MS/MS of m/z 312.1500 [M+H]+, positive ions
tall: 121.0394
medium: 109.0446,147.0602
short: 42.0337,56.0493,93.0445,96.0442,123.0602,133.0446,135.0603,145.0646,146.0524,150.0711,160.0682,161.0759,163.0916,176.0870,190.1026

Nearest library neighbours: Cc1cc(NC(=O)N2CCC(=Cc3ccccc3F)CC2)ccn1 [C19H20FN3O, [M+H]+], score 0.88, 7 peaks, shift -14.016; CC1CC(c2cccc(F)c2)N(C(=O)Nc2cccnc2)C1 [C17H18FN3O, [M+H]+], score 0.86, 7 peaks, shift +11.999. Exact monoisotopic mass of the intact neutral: 311.1434. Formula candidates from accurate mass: C10H19F6N3O (-1.6 ppm), C18H18FN3O (-2.1 ppm), C12H26ClN3O2S (-2.3 ppm), C11H15F2N9 (+2.8 ppm), C10H20ClF2N7 (-3.1 ppm); 16 CHNOPSFCl formulas within 5 ppm. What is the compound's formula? C18H18FN3O. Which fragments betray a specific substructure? 109.0446 = fluorobenzyl. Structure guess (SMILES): O=C(Nc1ccncc1)N1CCC(=Cc2ccccc2F)CC1. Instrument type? Orbitrap ID-X. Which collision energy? NCE 60.
